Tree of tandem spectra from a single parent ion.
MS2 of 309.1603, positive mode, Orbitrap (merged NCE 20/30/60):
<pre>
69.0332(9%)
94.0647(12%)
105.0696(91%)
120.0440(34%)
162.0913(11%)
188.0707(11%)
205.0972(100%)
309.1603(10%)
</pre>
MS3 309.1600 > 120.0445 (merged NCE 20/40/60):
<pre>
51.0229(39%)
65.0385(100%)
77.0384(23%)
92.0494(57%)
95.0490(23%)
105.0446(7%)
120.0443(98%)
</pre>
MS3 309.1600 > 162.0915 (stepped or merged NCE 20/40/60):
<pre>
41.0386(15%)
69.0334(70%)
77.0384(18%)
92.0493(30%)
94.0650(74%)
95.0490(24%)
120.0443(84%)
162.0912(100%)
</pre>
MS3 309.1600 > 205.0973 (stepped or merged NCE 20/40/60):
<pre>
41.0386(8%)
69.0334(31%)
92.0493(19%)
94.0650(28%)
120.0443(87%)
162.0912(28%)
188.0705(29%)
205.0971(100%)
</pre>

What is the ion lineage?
C19H21N2O2+ -(C12H15NO)-> C7H6NO+
C19H21N2O2+ -(C9H9NO)-> C10H12NO+
C19H21N2O2+ -(C8H8)-> C11H13N2O2+
- State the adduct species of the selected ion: [M+H]+
- Which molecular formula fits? C19H20N2O2
- Deduced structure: CC(NC(=O)c1ccc(NC(=O)C2CC2)cc1)c1ccccc1
